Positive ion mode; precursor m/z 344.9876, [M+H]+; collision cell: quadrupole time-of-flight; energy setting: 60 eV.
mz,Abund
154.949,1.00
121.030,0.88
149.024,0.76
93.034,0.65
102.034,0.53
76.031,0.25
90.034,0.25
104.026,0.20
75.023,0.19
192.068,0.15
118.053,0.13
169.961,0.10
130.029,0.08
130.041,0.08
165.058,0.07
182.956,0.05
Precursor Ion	C15H10BrN2O3+
Fragments	192.068 C13H8N2+; 154.949 C6H4Br+; 121.030 C7H5O2+; 118.053 C7H6N2+; 104.026 C7H4O+; 93.034 C6H5O+; 76.031 C6H4+; 75.023 C6H3+
Formula	C15H9BrN2O3
Rdbe	12
Groups	carboxylic acid, benzene ring, aryl bromide
Smiles	O=C(O)c1ccccc1-c1nc(-c2ccccc2Br)no1
Name	2-[3-(2-bromophenyl)-1,2,4-oxadiazol-5-yl]benzoic acid
